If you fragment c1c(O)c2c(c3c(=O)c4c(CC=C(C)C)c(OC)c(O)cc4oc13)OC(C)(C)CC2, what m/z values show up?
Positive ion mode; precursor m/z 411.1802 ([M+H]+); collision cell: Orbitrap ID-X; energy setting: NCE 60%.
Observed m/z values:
5–30 %: 337.1067 [C20H17O5+] 325.0702 [C18H13O6+] 322.0832 [C19H14O5+] 311.0550 [C17H11O6+] 307.0599 [C18H11O5+] 285.0392 [C15H9O6+] 272.0677 [C15H12O5+]
> 30 %: 355.1170 [C20H19O6+] 299.0548 [C16H11O6+] 297.0391 [C16H9O6+] 284.0315 [C15H8O6+] 271.0600 [C15H11O5+]
